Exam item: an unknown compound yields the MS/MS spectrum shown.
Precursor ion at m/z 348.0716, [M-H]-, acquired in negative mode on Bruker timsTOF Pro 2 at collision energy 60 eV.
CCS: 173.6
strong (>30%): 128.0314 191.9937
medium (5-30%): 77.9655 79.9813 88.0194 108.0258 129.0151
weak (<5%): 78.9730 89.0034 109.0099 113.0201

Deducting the [M-H]- adduct from the precursor gives 348.0716 + 1.0073 = 349.0789 Da.
Formula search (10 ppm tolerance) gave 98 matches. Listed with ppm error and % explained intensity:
C10H16FN7O2S2 -0.6 ppm, 100%
C17H16FNO4S +1.3 ppm, 99%
C14H17F2NO5S -1.9 ppm, 100%
C12H17ClFN5O2S +3.8 ppm, 100%
Coverage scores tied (C14H17F2NO5S, C10H16FN7O2S2); formula set to C14H17F2NO5S (-1.9 ppm, RDBE 6).
Working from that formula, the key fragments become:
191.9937 C6H4F2NO2S-, loss of C8H12O3
79.9813 H2NO2S-, loss of C14H14F2O3
78.9730 HNO2S-, loss of C14H15F2O3
77.9655 NO2S-, loss of C14H16F2O3
These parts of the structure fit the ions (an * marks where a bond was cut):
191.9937 *NS(=O)(=O)c1ccc(F)c(F)c1
79.9813 *NS(*)(=O)=O
78.9730 *NS(*)(=O)=O
77.9655 *NS(*)(=O)=O
Spectrum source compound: O=C(O)C(CNS(=O)(=O)c1ccc(F)c(F)c1)C1CCOCC1, C14H17F2NO5S.
